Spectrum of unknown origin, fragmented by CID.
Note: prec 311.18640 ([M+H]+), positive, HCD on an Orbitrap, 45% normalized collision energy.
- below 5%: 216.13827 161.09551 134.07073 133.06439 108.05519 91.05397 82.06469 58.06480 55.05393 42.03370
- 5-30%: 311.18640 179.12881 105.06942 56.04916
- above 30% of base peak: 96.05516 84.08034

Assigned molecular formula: C18H22N4O. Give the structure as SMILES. O=C(CCc1ccccc1)N1CCC(Nc2ccncn2)CC1.
